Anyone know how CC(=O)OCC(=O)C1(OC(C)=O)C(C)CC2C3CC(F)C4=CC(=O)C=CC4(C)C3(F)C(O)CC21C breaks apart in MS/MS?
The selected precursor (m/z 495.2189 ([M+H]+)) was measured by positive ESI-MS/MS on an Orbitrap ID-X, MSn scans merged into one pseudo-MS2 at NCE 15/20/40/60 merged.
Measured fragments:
43.0179:65[C2H3O+] 101.0232:85[C4H5O3+] 105.0702:21[C8H9+] 121.0650:72[C8H9O+] 135.0806:16[C9H11O+] 159.0809:28[C11H11O+] 171.0810:26 203.0861:18 259.1119:25 261.1271:23 264.1141:17 275.1434:31 277.1594:27[C17H22FO2+] 279.1381:100 289.1588:76 293.1536:16 299.1434:36 307.1701:25 317.1540:80 335.1648:36[C19H24FO4+]
